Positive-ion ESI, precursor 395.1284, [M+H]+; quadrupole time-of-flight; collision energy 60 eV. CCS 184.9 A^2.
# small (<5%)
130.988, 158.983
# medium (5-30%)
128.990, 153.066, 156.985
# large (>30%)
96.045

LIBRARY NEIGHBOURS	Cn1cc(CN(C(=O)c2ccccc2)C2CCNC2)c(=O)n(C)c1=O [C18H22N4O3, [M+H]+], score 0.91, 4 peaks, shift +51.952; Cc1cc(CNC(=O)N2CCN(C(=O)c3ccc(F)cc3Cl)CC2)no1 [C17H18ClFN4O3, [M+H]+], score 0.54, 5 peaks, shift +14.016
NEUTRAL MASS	394.1208
CANDIDATE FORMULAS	C18H20ClFN4O3 (+0.8 ppm), C18H22N2O6S (+3.2 ppm), C17H24ClFO7 (+4.2 ppm), C15H21ClF6N2O (-9.0 ppm); 174 CHNOPSFCl formulas within 10 ppm
FORMULA	C18H20ClFN4O3
PRECURSOR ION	C18H21ClFN4O3+
FRAGMENTS	156.985 C7H3ClFO+; 153.066 C7H9N2O2+; 128.990 C6H3ClF+; 96.045 C5H6NO+
SMILES	C1CC(N(Cc2cn(C)c(=O)n(C)c2=O)C(=O)c2ccc(F)cc2Cl)CN1
